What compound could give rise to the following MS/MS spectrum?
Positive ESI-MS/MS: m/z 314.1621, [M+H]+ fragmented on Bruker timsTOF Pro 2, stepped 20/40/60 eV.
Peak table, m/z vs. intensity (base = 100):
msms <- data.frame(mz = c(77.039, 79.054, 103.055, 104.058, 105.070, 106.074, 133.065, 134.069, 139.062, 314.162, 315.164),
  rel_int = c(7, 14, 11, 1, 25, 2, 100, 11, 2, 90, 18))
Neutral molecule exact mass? 313.1539
Which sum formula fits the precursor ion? C16H20N5O2+
Formula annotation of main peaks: 133.065 C9H9O+; 105.070 C8H9+; 103.055 C8H7+; 79.054 C6H7+; 77.039 C6H5+
Q: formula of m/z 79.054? C6H7+
Substructure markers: 77.039 = phenyl
Provide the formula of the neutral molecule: C16H19N5O2
Structure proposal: CCc1ccc(C(=O)N(C)Cc2nnc3n2CCNC3=O)cc1
